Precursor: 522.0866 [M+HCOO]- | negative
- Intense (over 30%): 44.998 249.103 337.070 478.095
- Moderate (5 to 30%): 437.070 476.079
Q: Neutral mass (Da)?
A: 477.0883
Q: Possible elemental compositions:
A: C21H15F4N5O2S (+0.3 ppm), C26H12FN5O4 (+2.2 ppm), C19H21F2NO9S (-4.4 ppm); 203 CHNOPSFCl formulas within 5 ppm
Q: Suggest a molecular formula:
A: C21H15F4N5O2S
Q: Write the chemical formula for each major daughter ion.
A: 478.095 C21H16F4N5O2S-, 476.079 C21H14F4N5O2S-, 437.070 C19H13F4N4O2S-
Q: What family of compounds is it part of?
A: Organoheterocyclic compounds > Azolidines > Imidazolidines
Q: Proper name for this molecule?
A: apalutamide
Q: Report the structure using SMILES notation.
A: C(=O)(NC)c1ccc(N2C(=S)N(c3cnc(C#N)c(C(F)(F)F)c3)C(=O)C23CCC3)cc1F
Q: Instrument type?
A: Orbitrap ID-X
Q: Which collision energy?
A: NCE 15
